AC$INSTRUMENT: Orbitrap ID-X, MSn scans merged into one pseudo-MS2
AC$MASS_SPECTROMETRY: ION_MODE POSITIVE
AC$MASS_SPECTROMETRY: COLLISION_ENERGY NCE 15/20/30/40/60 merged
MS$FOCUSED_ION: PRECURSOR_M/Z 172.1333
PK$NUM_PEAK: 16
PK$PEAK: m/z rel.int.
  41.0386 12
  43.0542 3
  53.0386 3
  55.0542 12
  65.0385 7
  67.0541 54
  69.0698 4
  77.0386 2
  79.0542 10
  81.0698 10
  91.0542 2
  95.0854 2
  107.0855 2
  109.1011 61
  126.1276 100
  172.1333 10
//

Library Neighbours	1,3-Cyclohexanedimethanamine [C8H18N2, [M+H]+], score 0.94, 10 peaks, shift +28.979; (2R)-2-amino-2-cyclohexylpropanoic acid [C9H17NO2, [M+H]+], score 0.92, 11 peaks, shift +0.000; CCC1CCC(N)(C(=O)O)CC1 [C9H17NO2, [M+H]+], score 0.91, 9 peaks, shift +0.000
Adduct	[M+H]+
Neutral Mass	171.1259
Formula	C9H17NO2
Fragments	126.1276 C8H16N+, 109.1011 C8H13+, 67.0541 C5H7+, 55.0542 C4H7+, 41.0386 C3H5+
Neutral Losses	CH2O2 (formic acid (or H2O + CO)) to 126.1276
Smiles	CC1CCCC(C(N)C(=O)O)C1
